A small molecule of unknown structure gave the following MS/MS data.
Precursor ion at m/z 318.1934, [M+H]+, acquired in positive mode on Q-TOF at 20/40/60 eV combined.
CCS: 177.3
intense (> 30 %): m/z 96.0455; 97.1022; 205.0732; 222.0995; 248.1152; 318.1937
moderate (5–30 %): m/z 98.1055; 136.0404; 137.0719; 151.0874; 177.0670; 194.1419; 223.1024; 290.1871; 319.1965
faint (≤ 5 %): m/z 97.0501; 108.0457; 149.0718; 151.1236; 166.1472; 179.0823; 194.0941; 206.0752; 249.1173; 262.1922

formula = C16H23N5O2
smiles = Cc1cc(Cn2nnc(C(=O)N3C(C)CCC3(C)C)c2C)on1
name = 5-methyl-1-[(3-methyl-1,2-oxazol-5-yl)methyl]-4-(2,2,5-trimethylpyrrolidine-1-carbonyl)-1H-1,2,3-triazole
